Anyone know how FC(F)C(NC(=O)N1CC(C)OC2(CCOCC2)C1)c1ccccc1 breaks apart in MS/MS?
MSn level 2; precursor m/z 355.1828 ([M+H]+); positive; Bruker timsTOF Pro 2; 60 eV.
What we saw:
67.054 ... 0.26 C5H7+
68.049 ... 0.09 C4H6N+
69.070 ... 0.15 C5H9+
77.038 ... 0.24 C6H5+
79.054 ... 0.25 C6H7+
82.065 ... 0.23 C5H8N+
91.054 ... 1.00 C7H7+
94.065 ... 0.14 C6H8N+
96.045 ... 0.14 C5H6NO+
97.065 ... 0.37 C6H9O+
106.066 ... 0.08 C7H8N+
108.081 ... 0.15 C7H10N+
111.068 ... 0.32 C6H9NO+
124.113 ... 0.19 C8H14N+
141.052 ... 0.20 C8H7F2+
